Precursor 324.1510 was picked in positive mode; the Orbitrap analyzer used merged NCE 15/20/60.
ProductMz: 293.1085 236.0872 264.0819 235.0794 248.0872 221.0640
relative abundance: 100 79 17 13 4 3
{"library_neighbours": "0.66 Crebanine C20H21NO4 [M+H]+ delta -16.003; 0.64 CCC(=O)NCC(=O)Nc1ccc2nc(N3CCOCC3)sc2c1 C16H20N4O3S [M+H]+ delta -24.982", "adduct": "[M+H]+", "candidate_formulas": "C13H26ClN3O2S (+0.9 ppm), C19H18FN3O (+1.0 ppm), C9H16F3N9O (+2.3 ppm), C22H17N3 (+4.6 ppm); 18 CHNOPSFCl formulas within 5 ppm", "formula": "C19H18FN3O", "fragments": "293.1085 C18H14FN2O+, 264.0819 C17H11FNO+, 236.0872 C16H11FN+", "class": "Indoles and derivatives / Indoles", "smiles": "c12cc(F)cc3c1c(c(-c1ccc(CNC)cc1)[nH]2)CCNC3=O", "name": "Rucaparib"}
